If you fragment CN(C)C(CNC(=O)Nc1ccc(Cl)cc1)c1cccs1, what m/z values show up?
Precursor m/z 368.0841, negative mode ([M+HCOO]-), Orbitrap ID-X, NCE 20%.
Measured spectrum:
41.9980 (282, CNO-), 44.9977 (331), 126.0109 (598), 169.0165 (383), 322.0776 (999, C15H17ClN3OS-)
